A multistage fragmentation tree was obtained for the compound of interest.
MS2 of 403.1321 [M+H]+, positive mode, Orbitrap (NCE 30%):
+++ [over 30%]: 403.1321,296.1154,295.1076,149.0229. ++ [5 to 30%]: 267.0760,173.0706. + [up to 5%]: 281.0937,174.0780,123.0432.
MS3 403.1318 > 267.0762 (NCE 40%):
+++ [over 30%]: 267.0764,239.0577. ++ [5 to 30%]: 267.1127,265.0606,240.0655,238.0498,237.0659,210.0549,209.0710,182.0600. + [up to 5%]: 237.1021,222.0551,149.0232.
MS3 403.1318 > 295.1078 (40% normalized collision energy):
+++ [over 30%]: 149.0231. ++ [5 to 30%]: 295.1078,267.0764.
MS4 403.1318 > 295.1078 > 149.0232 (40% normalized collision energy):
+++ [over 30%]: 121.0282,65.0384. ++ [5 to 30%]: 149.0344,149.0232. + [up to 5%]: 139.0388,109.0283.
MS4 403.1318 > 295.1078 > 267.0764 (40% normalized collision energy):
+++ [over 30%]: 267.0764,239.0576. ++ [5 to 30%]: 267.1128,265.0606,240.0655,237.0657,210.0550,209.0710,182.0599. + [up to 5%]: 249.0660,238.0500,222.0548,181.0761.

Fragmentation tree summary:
C20H23N2O5S+ -(C5H12O2S)-> C15H11N2O3+
C20H23N2O5S+ -(C3H8O2S)-> C17H15N2O3+ -(C9H10N2)-> C8H5O3+
C20H23N2O5S+ -(C3H8O2S)-> C17H15N2O3+ -(C2H4)-> C15H11N2O3+
Anyone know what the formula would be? C20H22N2O5S. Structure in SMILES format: CCCS(=O)(=O)N1CCCc2ccc(NC(=O)c3ccc4c(c3)OCO4)cc21.
